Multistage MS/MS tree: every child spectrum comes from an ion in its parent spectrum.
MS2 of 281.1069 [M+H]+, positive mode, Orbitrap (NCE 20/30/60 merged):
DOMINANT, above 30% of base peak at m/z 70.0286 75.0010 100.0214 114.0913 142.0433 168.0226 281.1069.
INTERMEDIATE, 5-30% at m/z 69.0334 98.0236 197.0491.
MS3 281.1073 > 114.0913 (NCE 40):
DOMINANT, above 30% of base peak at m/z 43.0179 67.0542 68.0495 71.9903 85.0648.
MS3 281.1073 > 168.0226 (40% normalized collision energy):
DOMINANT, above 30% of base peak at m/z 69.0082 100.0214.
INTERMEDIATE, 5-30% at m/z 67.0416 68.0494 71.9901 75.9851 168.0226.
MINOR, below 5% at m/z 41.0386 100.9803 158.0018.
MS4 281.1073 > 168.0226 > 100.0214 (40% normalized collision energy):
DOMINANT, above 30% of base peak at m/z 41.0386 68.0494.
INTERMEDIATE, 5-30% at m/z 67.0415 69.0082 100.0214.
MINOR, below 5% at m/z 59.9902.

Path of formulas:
C12H17N4O2S+ -(C6H5N3OS)-> C6H12NO+
C12H17N4O2S+ -(C6H11NO)-> C6H6N3OS+
1. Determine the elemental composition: C12H16N4O2S
2. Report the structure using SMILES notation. c1(NC(=O)N2CCC3(O)CC3C2)nc(C2CC2)ns1
